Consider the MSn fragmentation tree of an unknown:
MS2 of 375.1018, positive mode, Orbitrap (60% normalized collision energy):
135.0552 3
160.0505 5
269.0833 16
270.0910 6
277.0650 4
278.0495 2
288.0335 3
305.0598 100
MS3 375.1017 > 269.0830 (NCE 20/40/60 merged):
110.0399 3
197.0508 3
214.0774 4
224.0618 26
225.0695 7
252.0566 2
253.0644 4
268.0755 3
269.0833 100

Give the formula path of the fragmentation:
C18H17ClFN4O2+ -(C4H7ClO)-> C14H10FN4O+
Adduct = [M+H]+
Formula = C18H16ClFN4O2
Smiles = Nc1cc2c(Nc3ccc(F)c(Cl)c3)ncnc2cc1OC1CCOC1
